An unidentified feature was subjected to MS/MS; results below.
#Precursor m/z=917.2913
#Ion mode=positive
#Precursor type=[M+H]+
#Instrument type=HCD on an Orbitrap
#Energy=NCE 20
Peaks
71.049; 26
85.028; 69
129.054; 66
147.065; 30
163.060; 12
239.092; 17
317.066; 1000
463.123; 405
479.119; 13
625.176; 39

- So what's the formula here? C40H52O24
- Class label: Phenylpropanoids and polyketides > Flavonoids > Flavonoid glycosides
- Which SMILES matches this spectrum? COc1c(OC2OC(C)C(O)C(O)C2O)cc2oc(-c3ccc(O)cc3)c(OC3OC(COC4OC(C)C(O)C(O)C4O)C(O)C(O)C3OC3OC(C)C(O)C(O)C3O)c(=O)c2c1O
